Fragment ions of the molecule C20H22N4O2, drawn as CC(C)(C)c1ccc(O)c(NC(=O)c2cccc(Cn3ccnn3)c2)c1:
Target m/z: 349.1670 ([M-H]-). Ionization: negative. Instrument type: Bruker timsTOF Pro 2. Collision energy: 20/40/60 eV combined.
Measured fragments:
strong (>30%): 349.169 [C20H21N4O2-]
medium (5-30%): 174.056 [C10H8NO2-] 175.063 190.087 [C11H12NO2-] 266.120 [C17H16NO2-] 280.135 [C18H18NO2-] 281.143
weak (<5%): 238.135 263.131
